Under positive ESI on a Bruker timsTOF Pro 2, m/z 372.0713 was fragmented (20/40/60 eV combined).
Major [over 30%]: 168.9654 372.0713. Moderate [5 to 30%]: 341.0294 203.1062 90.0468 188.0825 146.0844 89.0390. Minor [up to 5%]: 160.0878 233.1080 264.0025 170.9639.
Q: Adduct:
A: [M+H]+
Q: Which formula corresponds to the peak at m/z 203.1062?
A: C11H13N3O+
Q: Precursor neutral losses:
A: CH5N (methylamine) to 341.0294
Q: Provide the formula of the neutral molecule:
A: C18H18BrN3O
Q: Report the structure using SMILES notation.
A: C(c1cc(=O)n2cc(C)ccc2n1)N(C)Cc1ccc(Br)cc1
